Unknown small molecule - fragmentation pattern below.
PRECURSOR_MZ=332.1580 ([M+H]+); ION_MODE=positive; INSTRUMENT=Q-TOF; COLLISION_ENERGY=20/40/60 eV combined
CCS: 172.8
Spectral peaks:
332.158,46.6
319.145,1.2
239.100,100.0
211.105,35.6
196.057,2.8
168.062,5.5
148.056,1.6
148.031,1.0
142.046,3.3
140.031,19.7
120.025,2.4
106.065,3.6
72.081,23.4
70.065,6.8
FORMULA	C18H19F2N3O
SMILES	n1ccccc1CCN(C)C1CCN(c2c(F)cccc2F)C1=O
